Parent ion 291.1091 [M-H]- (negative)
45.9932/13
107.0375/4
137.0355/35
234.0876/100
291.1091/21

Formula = C13H16N4O4
Fragments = 234.0876 C11H12N3O3-, 137.0355 C6H5N2O2-, 107.0375 C6H5NO-, 45.9932 NO2-
Smiles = C1CC(C(=O)Nc2ccc([N+](=O)[O-])cc2)N(C(=O)CN)C1
Name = Glycyl-N-(4-nitrophenyl)-L-prolinamide
Instrument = Orbitrap ID-X, MSn scans merged into one pseudo-MS2
Collision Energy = merged NCE 20/30/40/60
